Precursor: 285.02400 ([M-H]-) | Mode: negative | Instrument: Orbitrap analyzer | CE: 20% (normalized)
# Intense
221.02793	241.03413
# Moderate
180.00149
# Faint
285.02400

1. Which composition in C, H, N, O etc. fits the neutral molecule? C12H9ClF2N2O2
2. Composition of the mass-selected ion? C12H8ClF2N2O2-
3. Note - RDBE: 8
4. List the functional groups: carboxylic acid, benzene ring, pyrazole, aryl chloride
5. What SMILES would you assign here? Cc1nn(-c2cccc(Cl)c2)c(C(F)F)c1C(=O)O
6. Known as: 1-(3-chlorophenyl)-5-(difluoromethyl)-3-methyl-1H-pyrazole-4-carboxylic acid
